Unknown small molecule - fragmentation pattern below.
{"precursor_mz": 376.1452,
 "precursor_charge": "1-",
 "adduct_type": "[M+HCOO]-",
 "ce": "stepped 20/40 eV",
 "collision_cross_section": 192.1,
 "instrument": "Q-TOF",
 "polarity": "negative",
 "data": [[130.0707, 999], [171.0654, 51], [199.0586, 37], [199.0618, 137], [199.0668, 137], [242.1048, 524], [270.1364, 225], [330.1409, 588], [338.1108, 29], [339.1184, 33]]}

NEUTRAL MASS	331.1467
NEUTRAL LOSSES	CH2O2 (formic acid from the adduct) to 330.1409
FORMULA	C16H21N5OS
SMILES	CCC1CN(C(=O)NCc2ccc(-n3cncn3)cc2)CCS1
